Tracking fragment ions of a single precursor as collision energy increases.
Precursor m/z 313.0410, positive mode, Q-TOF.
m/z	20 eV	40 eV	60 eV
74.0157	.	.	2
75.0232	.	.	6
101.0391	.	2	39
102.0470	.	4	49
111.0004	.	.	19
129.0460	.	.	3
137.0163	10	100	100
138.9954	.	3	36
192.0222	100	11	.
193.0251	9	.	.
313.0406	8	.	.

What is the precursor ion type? [M+H]+
Formula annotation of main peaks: 192.0222 C10H7ClNO+; 138.9954 C5H3N2OS+; 111.0004 C6H4Cl+
What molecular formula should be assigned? C13H13ClN2O3S
What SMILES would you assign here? O=S1(=O)CCCN1Cc1ncc(-c2ccc(Cl)cc2)o1
